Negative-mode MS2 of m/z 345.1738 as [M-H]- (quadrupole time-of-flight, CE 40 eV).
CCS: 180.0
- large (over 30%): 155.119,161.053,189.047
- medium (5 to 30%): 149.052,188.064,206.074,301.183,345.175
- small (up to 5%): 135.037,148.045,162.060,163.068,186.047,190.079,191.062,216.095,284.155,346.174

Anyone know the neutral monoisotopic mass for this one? 346.1805
Candidate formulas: C18H23FN4O2 (+1.7 ppm), C21H22N4O (+5.0 ppm), C13H21F3N8 (-8.8 ppm), C15H24F6N2 (-9.5 ppm); 46 CHNOPSFCl formulas within 10 ppm
Which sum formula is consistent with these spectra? C18H23FN4O2
Top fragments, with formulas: 301.183 C17H22FN4-; 206.074 C10H9FN3O-; 189.047 C10H6FN2O-; 188.064 C10H7FN3-; 163.068 C9H8FN2-; 161.053 C9H6FN2-; 155.119 C8H15N2O-; 149.052 C8H6FN2-
Proposed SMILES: CC(C)(C)C1CC(NC(=O)CCc2nc3c(F)cccc3[nH]2)C(=O)N1
